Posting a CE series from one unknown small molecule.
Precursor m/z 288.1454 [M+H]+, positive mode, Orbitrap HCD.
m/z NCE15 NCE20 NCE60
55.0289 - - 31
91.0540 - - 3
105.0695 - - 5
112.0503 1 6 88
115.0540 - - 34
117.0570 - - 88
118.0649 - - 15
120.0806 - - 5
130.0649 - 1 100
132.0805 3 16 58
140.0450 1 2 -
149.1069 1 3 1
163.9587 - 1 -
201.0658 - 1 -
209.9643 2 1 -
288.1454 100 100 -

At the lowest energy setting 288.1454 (C14H18N5O2+) is the base peak; at the highest, 130.0649 (C9H8N+) is.
What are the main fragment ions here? 132.0805 C9H10N+, 130.0649 C9H8N+, 118.0649 C8H8N+, 117.0570 C8H7N+, 115.0540 C9H7+, 112.0503 C4H6N3O+. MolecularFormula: C14H17N5O2. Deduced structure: Cn1cnn(CC(=O)N2CCCC2c2cccnc2)c1=O.
